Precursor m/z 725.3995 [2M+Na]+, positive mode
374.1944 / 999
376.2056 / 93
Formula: C20H25N5O
Fragments: 374.1944 C20H25N5NaO+
Smiles: C(#N)c1ccc(CN2CCN(C(=O)Cn3nc(C)cc3C)C(C)C2)cc1
Instrument: Bruker timsTOF Pro 2
Collision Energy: stepped 20/40/60 eV
Ccs: 274.4
